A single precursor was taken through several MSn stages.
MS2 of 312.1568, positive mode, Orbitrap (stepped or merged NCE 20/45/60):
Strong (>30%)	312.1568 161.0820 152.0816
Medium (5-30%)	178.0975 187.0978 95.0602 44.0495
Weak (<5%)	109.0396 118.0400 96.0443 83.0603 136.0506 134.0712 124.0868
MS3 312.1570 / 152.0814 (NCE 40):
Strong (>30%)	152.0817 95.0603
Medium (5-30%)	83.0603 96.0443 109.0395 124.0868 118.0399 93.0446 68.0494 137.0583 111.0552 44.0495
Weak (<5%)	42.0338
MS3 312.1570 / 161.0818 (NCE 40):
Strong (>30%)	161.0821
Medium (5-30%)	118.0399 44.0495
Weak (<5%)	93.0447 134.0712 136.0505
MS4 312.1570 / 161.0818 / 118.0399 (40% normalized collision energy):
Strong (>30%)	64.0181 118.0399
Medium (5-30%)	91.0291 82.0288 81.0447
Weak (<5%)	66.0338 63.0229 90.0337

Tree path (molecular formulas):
C15H18N7O+, minus C8H8N4 gives C7H10N3O+
C15H18N7O+, minus C7H9N3O gives C8H9N4+, minus C2H5N gives C6H4N3+
{"adduct": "[M+H]+", "formula": "C15H17N7O", "smiles": "c1nc(N2CCN(c3nccc(OC)n3)CC2)c2cc[nH]c2n1", "name": "4-methoxy-2-(4-{7H-pyrrolo[2,3-d]pyrimidin-4-yl}piperazin-1-yl)pyrimidine"}
